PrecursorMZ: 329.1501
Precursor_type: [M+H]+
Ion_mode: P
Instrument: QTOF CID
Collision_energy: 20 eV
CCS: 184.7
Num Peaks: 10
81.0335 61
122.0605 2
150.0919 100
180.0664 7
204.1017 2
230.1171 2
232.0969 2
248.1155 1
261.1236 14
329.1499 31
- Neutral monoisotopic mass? 328.1423
- Formula, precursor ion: C18H21N2O4+
- Label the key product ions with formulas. 261.1236 C14H17N2O3+; 180.0664 C9H10NO3+; 150.0919 C9H12NO+; 81.0335 C5H5O+
- Identify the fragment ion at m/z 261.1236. C14H17N2O3+
- The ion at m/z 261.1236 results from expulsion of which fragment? C4H4O
- Formula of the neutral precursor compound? C18H20N2O4
- Rings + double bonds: 10
- What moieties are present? amide; lactam; benzene ring; furan
- Predicted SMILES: CCOc1ccc(N2CC(C(=O)NCc3ccco3)CC2=O)cc1
